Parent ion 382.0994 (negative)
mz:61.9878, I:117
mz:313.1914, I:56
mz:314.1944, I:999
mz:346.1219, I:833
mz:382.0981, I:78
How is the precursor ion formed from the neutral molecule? [M+Cl]-. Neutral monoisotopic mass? 347.1304. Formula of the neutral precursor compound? C17H21N3O3S. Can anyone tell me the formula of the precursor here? C17H21ClN3O3S-. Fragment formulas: 346.1219 C17H20N3O3S-. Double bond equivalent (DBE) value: 9. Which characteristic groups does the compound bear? amide; sulfonamide; benzene ring; piperidine. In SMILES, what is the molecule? Cn1cc(S(=O)(=O)N2CCCCC2)cc1C(=O)Nc1ccccc1. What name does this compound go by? 1-METHYL-N-PHENYL-4-(PIPERIDINE-1-SULFONYL)-1H-PYRROLE-2-CARBOXAMIDE. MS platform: Orbitrap ID-X. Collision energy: 15% (normalized).
